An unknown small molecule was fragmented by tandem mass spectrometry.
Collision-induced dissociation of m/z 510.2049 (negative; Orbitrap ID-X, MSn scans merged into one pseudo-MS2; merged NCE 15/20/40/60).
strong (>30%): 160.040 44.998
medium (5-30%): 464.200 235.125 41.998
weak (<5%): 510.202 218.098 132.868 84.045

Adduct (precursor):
[M+HCOO]-
Elemental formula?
C26H28FN3O4
Proposed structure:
Cc1ccc2c(c1)C(=O)N(CCCC(=O)N1CCC(C(=O)NCc3ccc(F)cc3)CC1)C2=O
